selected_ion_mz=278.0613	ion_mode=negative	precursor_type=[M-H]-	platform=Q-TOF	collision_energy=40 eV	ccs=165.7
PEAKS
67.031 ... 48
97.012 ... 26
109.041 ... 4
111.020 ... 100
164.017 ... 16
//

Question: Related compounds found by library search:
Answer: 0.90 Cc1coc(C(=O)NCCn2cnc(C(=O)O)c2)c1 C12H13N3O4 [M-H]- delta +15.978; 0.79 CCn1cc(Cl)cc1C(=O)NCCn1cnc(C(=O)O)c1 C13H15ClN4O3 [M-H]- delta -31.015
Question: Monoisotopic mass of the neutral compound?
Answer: 279.0678
Question: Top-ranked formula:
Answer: C12H13N3O3S
Question: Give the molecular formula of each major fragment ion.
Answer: 111.020 C4H3N2O2-, 97.012 C5H5S-, 67.031 C3H3N2-
Question: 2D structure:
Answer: Cc1csc(C(=O)NCCn2cnc(C(=O)O)c2)c1
